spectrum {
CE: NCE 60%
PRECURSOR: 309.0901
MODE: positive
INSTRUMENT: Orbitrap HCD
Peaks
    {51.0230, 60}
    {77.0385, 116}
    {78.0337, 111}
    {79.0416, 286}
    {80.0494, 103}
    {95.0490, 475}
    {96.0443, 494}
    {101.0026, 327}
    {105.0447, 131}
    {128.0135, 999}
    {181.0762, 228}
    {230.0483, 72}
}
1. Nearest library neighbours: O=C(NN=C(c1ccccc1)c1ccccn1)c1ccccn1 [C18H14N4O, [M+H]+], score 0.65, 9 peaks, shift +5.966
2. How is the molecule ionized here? [M+H]+
3. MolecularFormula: C17H13ClN4
4. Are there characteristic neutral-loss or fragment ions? 77.0385 = phenyl
5. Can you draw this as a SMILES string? Clc1ccc(NN=C(c2ccccc2)c2ccccn2)nc1
6. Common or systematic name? JIB 04
